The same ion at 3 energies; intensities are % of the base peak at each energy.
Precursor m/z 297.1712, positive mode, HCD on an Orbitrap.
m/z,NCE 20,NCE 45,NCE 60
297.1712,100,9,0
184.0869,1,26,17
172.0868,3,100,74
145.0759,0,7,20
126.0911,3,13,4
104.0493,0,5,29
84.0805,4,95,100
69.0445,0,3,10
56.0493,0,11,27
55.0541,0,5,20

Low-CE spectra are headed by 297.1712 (C17H21N4O+); high-CE spectra are headed by 84.0805 (C5H10N+).
Q: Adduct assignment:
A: [M+H]+
Q: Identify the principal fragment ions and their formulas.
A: 184.0869 C11H10N3+; 172.0868 C10H10N3+; 145.0759 C9H9N2+; 126.0911 C7H12NO+; 84.0805 C5H10N+; 56.0493 C3H6N+; 55.0541 C4H7+
Q: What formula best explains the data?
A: C17H20N4O
Q: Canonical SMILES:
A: CC(=O)N1CCC(Nc2cc(-c3ccccc3)ncn2)CC1
Q: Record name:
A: 1-{4-[(6-phenylpyrimidin-4-yl)amino]piperidin-1-yl}ethan-1-one
